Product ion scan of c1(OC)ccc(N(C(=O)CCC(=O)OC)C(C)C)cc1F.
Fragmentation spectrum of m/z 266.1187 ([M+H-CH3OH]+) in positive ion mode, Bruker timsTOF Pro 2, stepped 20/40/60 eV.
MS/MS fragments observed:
85.0457,8 [C5H6F+]
113.0412,10 [C6H6FO+]
115.0439,15
127.0455,7
135.0493,10 [C8H6FN+]
140.0506,29 [C7H7FNO+]
209.0509,8 [C10H8FNO3+]
224.0722,100 [C11H11FNO3+]
266.1182,11
CCS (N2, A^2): 159.2
